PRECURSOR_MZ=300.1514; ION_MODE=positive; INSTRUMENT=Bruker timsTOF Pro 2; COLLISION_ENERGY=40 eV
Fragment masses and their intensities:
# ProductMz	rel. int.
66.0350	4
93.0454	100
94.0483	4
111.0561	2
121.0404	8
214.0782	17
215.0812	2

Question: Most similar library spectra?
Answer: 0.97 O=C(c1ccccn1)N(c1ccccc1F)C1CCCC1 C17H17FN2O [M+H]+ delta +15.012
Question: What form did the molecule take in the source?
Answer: [M+H]+
Question: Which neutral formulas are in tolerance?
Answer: C9H20ClF2N7 (+1.5 ppm), C17H18FN3O (+2.5 ppm), C12H27ClNO3P (+8.1 ppm); 25 CHNOPSFCl formulas within 10 ppm
Question: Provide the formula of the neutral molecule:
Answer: C17H18FN3O
Question: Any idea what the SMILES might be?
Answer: Cc1cnc(C(=O)N(c2ccccc2F)C2CCCC2)cn1
